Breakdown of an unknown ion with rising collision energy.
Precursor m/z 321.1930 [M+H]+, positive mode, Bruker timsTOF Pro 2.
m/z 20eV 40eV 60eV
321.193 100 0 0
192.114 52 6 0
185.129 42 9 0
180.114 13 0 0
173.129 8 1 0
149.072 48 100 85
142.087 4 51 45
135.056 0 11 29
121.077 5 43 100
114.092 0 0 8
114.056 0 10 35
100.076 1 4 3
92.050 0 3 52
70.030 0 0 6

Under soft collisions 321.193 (C16H25N4O3+) leads; under hard collisions 121.077 (C7H9N2+) leads.
{"fragments": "192.114 C10H14N3O+, 185.129 C9H17N2O2+, 180.114 C9H14N3O+, 149.072 C8H9N2O+, 142.087 C7H12NO2+, 135.056 C7H7N2O+, 121.077 C7H9N2+, 114.056 C5H8NO2+", "formula": "C16H24N4O3", "name": "2-{methyl[3-(morpholin-4-yl)-3-oxopropyl]amino}-N-(6-methylpyridin-2-yl)acetamide", "smiles": "C1CN(C(=O)CCN(C)CC(=O)Nc2cccc(C)n2)CCO1"}
